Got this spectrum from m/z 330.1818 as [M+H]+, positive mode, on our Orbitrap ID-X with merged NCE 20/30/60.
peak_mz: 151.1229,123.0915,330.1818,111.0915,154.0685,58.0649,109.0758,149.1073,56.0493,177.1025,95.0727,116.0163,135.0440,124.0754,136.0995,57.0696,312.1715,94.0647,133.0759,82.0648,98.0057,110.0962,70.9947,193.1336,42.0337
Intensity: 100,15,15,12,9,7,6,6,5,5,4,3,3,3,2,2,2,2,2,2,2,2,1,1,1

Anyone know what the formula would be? C18H23N3O3. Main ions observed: 151.1229 C9H15N2+; 123.0915 C7H11N2+; 111.0915 C6H11N2+. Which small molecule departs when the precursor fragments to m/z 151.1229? C9H9NO3. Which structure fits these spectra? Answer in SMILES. c1(C(=O)O)cccc(CC(=O)NC(CC)c2c(C)nn(C)c2C)c1.
